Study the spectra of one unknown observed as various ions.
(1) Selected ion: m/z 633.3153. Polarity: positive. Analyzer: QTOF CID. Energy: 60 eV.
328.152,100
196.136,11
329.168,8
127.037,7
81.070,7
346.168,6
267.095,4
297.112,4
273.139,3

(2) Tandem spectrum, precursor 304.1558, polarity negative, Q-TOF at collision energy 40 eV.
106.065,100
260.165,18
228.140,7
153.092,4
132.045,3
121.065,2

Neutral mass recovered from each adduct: 305.1630 from 633.3153 as [2M+Na]+; 305.1631 from 304.1558 as [M-H]-.
{"formula": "C17H23NO4", "fragments": "from the [2M+Na]+ precursor, 328.152 C17H23NNaO4+; 81.070 C6H9+", "smiles": "COC1CCCC(CC(=O)Nc2ccc(C(=O)O)c(C)c2)C1"}
